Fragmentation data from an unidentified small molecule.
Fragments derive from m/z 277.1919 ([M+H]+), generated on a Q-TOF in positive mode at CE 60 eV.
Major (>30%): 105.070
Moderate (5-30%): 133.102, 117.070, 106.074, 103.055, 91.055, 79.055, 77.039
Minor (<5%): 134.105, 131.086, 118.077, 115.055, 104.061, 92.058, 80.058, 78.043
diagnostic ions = 91.055 = benzyl/tropylium; 77.039 = phenyl
formula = C16H24N2O2
rdbe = 6
smiles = CCc1ccc(CCN2CCOC(C)C2C(N)=O)cc1
name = (2R,3S)-4-[2-(4-ethylphenyl)ethyl]-2-methylmorpholine-3-carboxamide
